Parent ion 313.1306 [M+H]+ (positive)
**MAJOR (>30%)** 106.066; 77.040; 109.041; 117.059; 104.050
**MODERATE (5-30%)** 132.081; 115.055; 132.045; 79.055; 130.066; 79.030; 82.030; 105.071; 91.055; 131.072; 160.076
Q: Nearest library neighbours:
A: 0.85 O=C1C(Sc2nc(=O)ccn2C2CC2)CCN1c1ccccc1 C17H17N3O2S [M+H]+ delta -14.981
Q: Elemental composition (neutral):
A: C16H16N4O3
Q: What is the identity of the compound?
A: 6-methoxy-N-(2-oxo-1-phenylpyrrolidin-3-yl)pyrazine-2-carboxamide
Q: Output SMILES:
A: COc1cncc(C(=O)NC2CCN(c3ccccc3)C2=O)n1
Q: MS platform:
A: Bruker timsTOF Pro 2
Q: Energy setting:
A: 60 eV
Q: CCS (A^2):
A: 173.1
